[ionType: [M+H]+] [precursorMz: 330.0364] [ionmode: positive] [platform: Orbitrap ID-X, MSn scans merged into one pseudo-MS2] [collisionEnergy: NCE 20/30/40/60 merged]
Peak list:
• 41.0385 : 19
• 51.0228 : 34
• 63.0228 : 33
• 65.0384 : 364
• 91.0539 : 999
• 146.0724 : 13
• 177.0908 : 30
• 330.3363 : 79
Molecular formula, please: C14H11Cl2F2N3. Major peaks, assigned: 91.0539 C7H7+. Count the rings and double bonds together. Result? 9. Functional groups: tertiary amine, benzene ring, pyrimidine, aryl chloride. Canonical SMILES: FC1(F)CN(Cc2ccccc2)Cc2c(Cl)nc(Cl)nc21.
